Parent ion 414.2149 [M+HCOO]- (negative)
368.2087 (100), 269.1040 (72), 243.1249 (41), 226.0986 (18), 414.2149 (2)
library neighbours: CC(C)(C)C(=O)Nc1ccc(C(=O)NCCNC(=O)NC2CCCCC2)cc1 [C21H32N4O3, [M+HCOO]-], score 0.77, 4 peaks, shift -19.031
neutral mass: 369.2165
formula: C20H27N5O2
precursor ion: C21H28N5O4-
neutral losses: CH2O2 (formic acid from the adduct) to 368.2087
rdbe: 10
groups: amide; urea; benzene ring; pyrazole
smiles: O=C(CCNC(=O)NC1CCCCC1)NCc1ccc(-c2ccn[nH]2)cc1
name: 3-[(cyclohexylcarbamoyl)amino]-N-{[4-(1H-pyrazol-5-yl)phenyl]methyl}propanamide
instrument: Bruker timsTOF Pro 2
collision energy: 20 eV
ccs: 193.1
